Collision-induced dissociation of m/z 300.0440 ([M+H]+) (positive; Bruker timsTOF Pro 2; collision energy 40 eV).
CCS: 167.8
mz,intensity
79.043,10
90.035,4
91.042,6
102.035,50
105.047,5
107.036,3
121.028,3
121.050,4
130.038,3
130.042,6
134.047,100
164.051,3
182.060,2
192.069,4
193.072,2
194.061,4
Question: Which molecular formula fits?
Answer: C14H9N3O3S
Question: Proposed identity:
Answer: N-(1,2-benzoxazol-3-yl)-3-cyanobenzene-1-sulfonamide
Question: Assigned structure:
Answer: N#Cc1cccc(S(=O)(=O)Nc2noc3ccccc23)c1
